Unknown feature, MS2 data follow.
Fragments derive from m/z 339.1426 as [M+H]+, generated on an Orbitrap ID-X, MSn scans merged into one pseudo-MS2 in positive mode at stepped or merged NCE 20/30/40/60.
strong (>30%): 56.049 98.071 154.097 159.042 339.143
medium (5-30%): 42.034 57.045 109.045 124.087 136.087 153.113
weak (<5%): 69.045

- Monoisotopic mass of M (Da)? 338.1354
- Precursor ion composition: C16H18F3N4O+
- Identify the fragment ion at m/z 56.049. C3H6N+
- Composition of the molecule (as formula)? C16H17F3N4O
- Can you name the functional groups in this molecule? amide, benzene ring, trifluoromethyl
- Annotation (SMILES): Cc1nc(C)n(C2CN(C(=O)Cc3ccccc3C(F)(F)F)C2)n1
